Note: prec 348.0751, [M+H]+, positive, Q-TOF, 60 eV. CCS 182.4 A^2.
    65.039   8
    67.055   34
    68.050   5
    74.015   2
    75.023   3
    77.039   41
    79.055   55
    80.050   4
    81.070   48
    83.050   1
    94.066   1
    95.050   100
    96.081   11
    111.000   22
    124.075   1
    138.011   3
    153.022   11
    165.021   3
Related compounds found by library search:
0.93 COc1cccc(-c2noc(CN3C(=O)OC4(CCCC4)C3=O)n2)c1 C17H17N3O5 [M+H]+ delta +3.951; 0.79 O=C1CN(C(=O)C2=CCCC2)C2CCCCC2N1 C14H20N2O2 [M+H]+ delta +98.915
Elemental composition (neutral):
C16H14ClN3O4
Exercise: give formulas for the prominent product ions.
95.050 C6H7O+, 81.070 C6H9+, 79.055 C6H7+, 77.039 C6H5+, 67.055 C5H7+
Proposed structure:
O=C1OC2(CCCC2)C(=O)N1Cc1nc(-c2ccc(Cl)cc2)no1
